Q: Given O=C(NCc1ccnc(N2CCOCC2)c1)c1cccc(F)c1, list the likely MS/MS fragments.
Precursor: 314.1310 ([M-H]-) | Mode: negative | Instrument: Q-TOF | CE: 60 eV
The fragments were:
m/z 75.0242,1000 C6H3-;92.0505,58 C6H6N-;94.0296,153;95.0306,536 C6H4F-;105.0457,32 C6H5N2-;107.0611,61 C6H7N2-;117.0461,42;118.0507,26 C7H6N2-;119.0249,31;119.0602,122 C7H7N2-;121.0395,41;133.0753,72 C8H9N2-;145.0761,24 C9H9N2-;149.0332,26;163.0877,680.
Ion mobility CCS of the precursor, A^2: 179.7
